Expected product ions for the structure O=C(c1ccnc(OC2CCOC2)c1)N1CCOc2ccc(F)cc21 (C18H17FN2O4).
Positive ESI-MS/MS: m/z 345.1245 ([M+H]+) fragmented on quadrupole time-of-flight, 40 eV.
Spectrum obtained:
<mz>71.0501 94.0294 95.0371 122.0243 151.0513 152.0517 153.0593 165.0784 219.0580 247.0522 247.0892 257.0733 275.0834 315.1147</mz>
<h>50 162 413 643 54 65 179 28 21 69 80 32 999 31</h>
<assignment>"C4H7O+" "" "C5H5NO+" "" "" "C8H7FNO+" "C8H8FNO+" "C9H11NO2+" "C11H8FN2O2+" "C12H8FN2O3+" "C13H12FN2O2+" "C14H10FN2O2+" "C14H12FN2O3+" "C17H16FN2O3+"</assignment>
Ion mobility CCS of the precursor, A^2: 177.0
